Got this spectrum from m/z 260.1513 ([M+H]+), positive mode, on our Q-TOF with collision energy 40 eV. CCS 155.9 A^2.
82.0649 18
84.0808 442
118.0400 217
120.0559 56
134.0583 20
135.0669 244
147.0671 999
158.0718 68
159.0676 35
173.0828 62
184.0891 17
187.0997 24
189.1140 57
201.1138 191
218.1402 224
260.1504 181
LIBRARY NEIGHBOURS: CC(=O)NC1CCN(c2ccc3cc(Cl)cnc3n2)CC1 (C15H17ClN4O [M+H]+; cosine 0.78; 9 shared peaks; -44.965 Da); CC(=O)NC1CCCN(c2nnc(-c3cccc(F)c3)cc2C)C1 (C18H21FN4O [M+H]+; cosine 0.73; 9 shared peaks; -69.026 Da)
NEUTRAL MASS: 259.1433
FORMULA: C13H17N5O
PRECURSOR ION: C13H18N5O+
SMILES: C1CN(C(C)=O)CC1CNc1ncnc2[nH]ccc12
